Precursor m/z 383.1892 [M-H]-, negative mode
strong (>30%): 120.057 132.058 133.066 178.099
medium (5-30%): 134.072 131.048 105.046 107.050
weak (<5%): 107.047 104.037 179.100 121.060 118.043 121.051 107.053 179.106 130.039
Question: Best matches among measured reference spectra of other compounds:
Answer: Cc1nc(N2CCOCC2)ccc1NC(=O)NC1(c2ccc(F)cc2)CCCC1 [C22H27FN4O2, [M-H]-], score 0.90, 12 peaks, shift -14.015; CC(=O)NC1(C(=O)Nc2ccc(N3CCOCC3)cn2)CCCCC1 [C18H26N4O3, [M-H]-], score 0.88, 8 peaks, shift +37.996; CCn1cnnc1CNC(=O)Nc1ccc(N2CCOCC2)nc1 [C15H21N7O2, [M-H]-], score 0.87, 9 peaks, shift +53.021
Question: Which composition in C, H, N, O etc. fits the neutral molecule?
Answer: C21H25FN4O2
Question: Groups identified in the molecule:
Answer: urea; benzene ring; pyridine; morpholine; aryl fluoride
Question: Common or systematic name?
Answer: 3-[1-(4-fluorophenyl)cyclopentyl]-1-[6-(morpholin-4-yl)pyridin-3-yl]urea
Question: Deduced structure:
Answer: O=C(Nc1ccc(N2CCOCC2)nc1)NC1(c2ccc(F)cc2)CCCC1
Question: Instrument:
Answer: Bruker timsTOF Pro 2
Question: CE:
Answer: 60 eV
Question: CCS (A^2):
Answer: 204.6
